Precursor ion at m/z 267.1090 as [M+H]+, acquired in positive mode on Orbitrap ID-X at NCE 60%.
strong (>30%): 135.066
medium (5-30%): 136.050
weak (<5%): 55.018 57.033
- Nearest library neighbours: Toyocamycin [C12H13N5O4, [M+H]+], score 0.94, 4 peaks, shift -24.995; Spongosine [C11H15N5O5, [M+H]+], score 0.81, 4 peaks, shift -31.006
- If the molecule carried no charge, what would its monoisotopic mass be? 266.1015
- Possible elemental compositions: C11H14N4O4 (+0.8 ppm), C11H20ClFN2S (-0.9 ppm), C9H16F2N4OS (+1.6 ppm); 7 CHNOPSFCl formulas within 5 ppm
- Identify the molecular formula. C11H14N4O4
- Major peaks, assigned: 135.066 C6H7N4+
- Assigned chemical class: Imidazole4,5-cpyridine ribonucleosides and ribonucleotides
- What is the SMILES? Nc1nccc2c1ncn2C1OC(CO)C(O)C1O
